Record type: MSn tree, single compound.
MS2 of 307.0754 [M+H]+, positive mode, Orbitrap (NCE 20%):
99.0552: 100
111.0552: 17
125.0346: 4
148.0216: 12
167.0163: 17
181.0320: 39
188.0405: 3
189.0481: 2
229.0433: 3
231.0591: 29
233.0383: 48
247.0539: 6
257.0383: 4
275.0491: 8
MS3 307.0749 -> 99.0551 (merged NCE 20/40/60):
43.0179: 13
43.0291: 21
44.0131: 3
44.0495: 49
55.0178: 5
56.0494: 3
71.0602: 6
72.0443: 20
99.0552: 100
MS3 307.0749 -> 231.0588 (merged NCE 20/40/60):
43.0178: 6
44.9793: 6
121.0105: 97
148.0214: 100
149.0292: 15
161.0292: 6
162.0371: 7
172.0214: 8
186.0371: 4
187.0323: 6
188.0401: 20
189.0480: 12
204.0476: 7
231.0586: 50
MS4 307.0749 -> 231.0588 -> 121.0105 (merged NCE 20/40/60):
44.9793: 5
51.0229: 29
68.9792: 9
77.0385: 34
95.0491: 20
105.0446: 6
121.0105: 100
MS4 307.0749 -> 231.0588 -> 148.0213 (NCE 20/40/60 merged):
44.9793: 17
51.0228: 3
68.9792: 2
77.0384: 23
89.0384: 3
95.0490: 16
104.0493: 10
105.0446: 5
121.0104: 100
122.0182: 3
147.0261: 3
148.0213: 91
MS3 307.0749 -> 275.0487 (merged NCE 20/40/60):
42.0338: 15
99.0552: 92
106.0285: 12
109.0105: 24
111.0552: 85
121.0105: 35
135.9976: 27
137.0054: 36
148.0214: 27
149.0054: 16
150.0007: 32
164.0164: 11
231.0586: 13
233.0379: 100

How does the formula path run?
C14H15N2O4S+ -(C10H8O3S)-> C4H7N2O+
C14H15N2O4S+ -(C2H4O3)-> C12H11N2OS+ -(C5H6N2O)-> C7H5S+
C14H15N2O4S+ -(C2H4O3)-> C12H11N2OS+ -(C4H5NO)-> C8H6NS+
C14H15N2O4S+ -(CH4O)-> C13H11N2O3S+
Formula	C14H14N2O4S
Smiles	COC(=O)c1ccccc1SCC(=O)Nc1cc(C)on1
